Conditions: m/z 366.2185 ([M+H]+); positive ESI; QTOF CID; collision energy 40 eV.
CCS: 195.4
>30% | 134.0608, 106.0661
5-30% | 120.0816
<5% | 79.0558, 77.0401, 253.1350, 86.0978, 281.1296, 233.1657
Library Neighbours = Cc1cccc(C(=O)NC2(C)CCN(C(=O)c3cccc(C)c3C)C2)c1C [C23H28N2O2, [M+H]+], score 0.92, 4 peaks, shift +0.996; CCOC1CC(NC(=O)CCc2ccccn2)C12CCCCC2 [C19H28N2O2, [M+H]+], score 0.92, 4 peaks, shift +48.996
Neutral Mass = 365.2103
Candidate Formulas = C17H30F3N3S (-0.1 ppm), C19H28FN3O3 (-0.7 ppm), C22H27N3O2 (+2.5 ppm), C19H31N3O2S (-6.8 ppm), C18H23N9 (+9.8 ppm); 34 CHNOPSFCl formulas within 10 ppm
Formula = C22H27N3O2
Precursor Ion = C22H28N3O2+
Diagnostic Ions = 77.0401 = phenyl
Rdbe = 11
Smiles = Cc1ccc(N(CC(=O)N2CCCCC2)C(=O)c2ccc(C)nc2C)cc1
